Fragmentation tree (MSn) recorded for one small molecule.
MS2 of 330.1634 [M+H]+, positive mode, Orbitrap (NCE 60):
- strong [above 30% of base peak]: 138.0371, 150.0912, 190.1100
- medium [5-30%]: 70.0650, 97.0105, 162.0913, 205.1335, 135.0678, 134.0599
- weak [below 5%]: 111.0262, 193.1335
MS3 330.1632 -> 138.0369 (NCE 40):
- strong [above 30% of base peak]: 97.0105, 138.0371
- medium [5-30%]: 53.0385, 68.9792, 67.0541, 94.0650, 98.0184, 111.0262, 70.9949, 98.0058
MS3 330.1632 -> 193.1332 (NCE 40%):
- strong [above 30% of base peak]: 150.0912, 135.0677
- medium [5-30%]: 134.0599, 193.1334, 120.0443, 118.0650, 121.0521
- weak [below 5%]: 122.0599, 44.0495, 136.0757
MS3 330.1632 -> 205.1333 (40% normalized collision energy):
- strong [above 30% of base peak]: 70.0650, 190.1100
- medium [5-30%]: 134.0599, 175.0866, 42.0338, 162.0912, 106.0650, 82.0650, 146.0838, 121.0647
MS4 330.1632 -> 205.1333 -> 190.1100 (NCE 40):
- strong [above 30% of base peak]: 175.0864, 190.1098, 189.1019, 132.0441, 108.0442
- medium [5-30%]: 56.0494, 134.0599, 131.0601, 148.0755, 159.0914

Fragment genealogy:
C18H24N3OS+ -(C11H16N2O)-> C7H8NS+
C18H24N3OS+ -(C7H7NS)-> C11H17N2O+
C18H24N3OS+ -(C6H7NS)-> C12H17N2O+ -(CH3)-> C11H14N2O+
Composition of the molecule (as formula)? C18H23N3OS
Compound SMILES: COc1ccccc1N1CCN(Cc2nc3c(s2)CCC3)CC1
